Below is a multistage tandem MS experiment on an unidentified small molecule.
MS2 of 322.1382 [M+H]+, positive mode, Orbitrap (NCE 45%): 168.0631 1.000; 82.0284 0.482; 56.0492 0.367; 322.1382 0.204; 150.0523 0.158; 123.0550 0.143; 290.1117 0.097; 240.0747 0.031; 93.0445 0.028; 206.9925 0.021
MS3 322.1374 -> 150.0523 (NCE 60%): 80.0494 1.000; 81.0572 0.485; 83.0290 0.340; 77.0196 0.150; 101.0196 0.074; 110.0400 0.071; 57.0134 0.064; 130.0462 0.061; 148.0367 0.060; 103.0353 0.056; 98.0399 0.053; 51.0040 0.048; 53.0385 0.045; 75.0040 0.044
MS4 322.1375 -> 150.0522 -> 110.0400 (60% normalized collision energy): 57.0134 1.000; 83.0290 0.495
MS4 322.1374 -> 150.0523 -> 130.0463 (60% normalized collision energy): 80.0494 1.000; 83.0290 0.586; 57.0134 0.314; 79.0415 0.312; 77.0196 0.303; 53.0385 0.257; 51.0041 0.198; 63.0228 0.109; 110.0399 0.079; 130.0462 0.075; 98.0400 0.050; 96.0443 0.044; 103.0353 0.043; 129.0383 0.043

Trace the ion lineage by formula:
C13H19F3N3O3+ -(C7H12N2O3)-> C6H7F3N+ -(F2H2)-> C6H5FN+
C13H19F3N3O3+ -(C7H12N2O3)-> C6H7F3N+ -(FH)-> C6H6F2N+
Formula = C13H18F3N3O3
Smiles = COCc1nc(OC)cc(N2CCC(O)(C(F)(F)F)CC2)n1
